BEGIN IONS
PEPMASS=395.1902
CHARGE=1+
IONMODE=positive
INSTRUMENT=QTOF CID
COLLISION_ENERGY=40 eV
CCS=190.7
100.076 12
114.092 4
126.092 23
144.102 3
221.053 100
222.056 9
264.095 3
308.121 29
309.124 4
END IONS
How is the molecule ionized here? [M+H]+. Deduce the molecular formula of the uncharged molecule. C19H24F2N4O3. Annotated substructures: amide; alcohol; tertiary amine; benzene ring; morpholine; pyrazole; aryl fluoride. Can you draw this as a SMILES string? C1CN(CC(O)CN(C)C(=O)c2cc(C)n(-c3c(F)cccc3F)n2)CCO1.
